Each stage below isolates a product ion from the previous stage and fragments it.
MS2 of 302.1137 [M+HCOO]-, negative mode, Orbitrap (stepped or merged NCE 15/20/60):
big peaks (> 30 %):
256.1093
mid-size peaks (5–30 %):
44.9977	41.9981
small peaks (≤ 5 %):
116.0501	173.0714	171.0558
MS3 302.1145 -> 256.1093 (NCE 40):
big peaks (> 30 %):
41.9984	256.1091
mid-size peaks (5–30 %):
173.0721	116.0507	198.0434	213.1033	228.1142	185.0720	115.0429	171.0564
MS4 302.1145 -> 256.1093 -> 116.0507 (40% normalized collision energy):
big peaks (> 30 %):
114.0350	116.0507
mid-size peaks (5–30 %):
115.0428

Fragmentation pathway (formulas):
C15H16N3O4- -(CH2O2)-> C14H14N3O2- -(C6H8N2O2)-> C8H6N-
formula: C14H15N3O2
smiles: C1CNC(=O)CN(C(=O)c2ccc3cc[nH]c3c2)C1
